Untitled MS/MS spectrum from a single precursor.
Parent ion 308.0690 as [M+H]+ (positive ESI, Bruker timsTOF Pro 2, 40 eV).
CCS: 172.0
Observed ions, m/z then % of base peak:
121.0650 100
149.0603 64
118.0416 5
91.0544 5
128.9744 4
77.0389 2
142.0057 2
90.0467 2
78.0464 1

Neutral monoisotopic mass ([M+H]+): 308.0690 - 1.0073 = 307.0617 Da
Note: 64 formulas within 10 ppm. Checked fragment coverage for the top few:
C15H14ClNO4 +1.9 ppm, 100%
C14H14NO5P +2.5 ppm, 100%
C13H13N3O4S -3.1 ppm, 100%
C10H15Cl2N5O2 +4.7 ppm, 100%
C9H9N9O2S +5.6 ppm, 100%
Fragment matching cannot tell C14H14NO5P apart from C15H14ClNO4; the correct formula is C15H14ClNO4 (+1.9 ppm, RDBE 9).
Diagnostic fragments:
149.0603 C9H9O2+, loss of C6H6ClNO2
128.9744 C5H2ClO2+, loss of C10H13NO2
121.0650 C8H9O+, loss of C7H6ClNO3
91.0544 C7H7+, loss of C8H8ClNO4; benzyl/tropylium
Verdict: COC(=O)c1ccc(CN(C)C(=O)c2ccc(Cl)o2)cc1 (formula C15H14ClNO4).
